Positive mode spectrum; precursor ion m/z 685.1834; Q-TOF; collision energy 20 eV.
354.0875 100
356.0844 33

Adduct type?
[2M+Na]+
Monoisotopic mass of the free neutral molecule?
331.0975
Chemical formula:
C18H18ClNO3
Precursor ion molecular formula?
C36H36Cl2N2NaO6+
